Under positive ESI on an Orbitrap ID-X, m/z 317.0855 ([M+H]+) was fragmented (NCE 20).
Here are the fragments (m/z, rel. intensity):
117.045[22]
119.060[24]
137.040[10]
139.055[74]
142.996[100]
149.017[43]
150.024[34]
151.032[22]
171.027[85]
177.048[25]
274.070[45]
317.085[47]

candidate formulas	C18H12N4S (-0.1 ppm), C11H18F2O6S (-3.1 ppm), C15H13FN4OS (-3.8 ppm); 34 CHNOPSFCl formulas within 5 ppm
formula	C15H13FN4OS
precursor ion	C15H14FN4OS+
fragments	171.027 C8H8FOS+, 139.055 C8H8FO+, 137.040 C8H6FO+
smiles	Fc1ccccc1OCCSc1nnnn1-c1ccccc1
